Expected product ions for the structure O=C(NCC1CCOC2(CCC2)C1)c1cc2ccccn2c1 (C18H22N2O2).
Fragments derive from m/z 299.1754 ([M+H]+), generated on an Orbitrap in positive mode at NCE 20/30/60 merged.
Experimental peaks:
MAJOR [over 30%] | 144.044
MODERATE [5 to 30%] | 116.049; 134.060; 138.127; 299.176
MINOR [up to 5%] | 89.038; 118.065
